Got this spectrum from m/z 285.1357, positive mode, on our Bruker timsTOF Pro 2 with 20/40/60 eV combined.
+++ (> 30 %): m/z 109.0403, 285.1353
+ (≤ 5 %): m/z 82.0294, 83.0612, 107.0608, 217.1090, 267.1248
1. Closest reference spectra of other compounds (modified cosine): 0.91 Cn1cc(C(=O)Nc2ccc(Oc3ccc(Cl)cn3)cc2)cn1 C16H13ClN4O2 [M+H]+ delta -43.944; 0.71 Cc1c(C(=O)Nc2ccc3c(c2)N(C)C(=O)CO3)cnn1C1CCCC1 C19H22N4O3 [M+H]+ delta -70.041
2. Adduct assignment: [M+H]+
3. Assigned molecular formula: C15H16N4O2
4. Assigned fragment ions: 217.1090 C11H13N4O+; 109.0403 C5H5N2O+; 107.0608 C6H7N2+; 83.0612 C4H7N2+
5. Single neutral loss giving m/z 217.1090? C4H4O
6. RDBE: 10
7. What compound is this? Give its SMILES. Cn1cc(C(=O)Nc2ccc(NC(=O)C3CC3)cc2)cn1
